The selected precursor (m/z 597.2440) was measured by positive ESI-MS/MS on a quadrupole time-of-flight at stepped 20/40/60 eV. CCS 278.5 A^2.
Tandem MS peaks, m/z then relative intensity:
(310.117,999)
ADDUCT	[2M+Na]+
FORMULA	C15H17N3O3
FRAGMENTS	310.117 C15H17N3NaO3+
RDBE	9
